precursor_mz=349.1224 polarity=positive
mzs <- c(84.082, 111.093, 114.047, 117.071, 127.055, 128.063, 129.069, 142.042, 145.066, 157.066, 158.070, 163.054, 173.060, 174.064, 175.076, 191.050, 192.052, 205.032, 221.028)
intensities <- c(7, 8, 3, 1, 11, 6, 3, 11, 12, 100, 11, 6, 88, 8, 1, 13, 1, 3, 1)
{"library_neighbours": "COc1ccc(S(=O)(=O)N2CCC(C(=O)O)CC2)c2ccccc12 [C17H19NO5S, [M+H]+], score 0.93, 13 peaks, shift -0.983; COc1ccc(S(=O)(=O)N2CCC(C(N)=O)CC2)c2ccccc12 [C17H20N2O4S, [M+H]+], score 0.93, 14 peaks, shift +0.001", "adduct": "[M+H]+", "formula": "C17H20N2O4S", "precursor_ion": "C17H21N2O4S+", "rdbe": "9", "smiles": "COc1ccc(S(=O)(=O)NC2CCCCNC2=O)c2ccccc12", "instrument": "Bruker timsTOF Pro 2", "collision_energy": "40 eV", "ccs": "179.1"}
